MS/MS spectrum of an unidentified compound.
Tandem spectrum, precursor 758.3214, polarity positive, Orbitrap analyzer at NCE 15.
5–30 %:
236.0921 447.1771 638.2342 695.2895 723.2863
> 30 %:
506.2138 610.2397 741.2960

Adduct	[M+NH4]+
Neutral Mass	740.2914
Formula	C37H48N4O8S2
Rdbe	16
Class	Carboxylic acids and derivatives / Amino acids, peptides, and analogues
Smiles	CCCCC1(CCCC)CN(c2ccccc2)c2cc(SC)c(OCC(=O)NC(C(=O)NC(CC)C(=O)O)c3ccc(O)cc3)cc2S(=O)(=O)N1
Name	Odevixibat
